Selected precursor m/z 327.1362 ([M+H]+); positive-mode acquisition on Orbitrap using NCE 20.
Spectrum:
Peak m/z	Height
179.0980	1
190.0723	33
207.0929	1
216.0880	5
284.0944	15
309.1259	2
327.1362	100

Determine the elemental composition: C16H15FN6O
Structural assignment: O=C(c1nc2ncccn2n1)N1CCN(c2ccc(F)cc2)CC1
